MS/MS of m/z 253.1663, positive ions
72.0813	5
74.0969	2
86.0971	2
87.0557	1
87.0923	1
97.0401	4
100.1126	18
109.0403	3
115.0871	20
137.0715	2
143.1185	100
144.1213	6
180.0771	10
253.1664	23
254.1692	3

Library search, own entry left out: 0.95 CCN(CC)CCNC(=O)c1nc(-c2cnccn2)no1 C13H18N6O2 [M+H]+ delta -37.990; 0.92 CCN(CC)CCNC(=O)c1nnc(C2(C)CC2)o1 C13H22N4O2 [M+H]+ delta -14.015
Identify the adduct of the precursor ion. [M+H]+
What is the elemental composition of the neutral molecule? C12H20N4O2
PRECURSOR_FORMULA: C12H21N4O2+
Key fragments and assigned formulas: 143.1185 C7H15N2O+, 115.0871 C5H11N2O+, 100.1126 C6H14N+
Q: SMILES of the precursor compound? CCN(CC)CCNC(=O)c1nc(C2CC2)no1
Which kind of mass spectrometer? Bruker timsTOF Pro 2
Collision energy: 20/40/60 eV combined
CCS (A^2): 164.2
